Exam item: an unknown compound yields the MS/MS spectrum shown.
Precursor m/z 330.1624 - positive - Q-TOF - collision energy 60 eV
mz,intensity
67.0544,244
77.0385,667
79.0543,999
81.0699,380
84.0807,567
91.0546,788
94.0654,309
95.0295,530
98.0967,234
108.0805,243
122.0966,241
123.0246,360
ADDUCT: [M+H]+
PRECURSOR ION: C18H21FN3O2+
FRAGMENTS: 95.0295 C6H4F+; 94.0654 C6H8N+; 91.0546 C7H7+; 84.0807 C5H10N+; 81.0699 C6H9+; 79.0543 C6H7+; 77.0385 C6H5+; 67.0544 C5H7+
FORMULA: C18H20FN3O2
RDBE: 10
SMILES: c1(-c2cccc(F)c2)nnc(CNC2C3CCOC3C23CCC3)o1
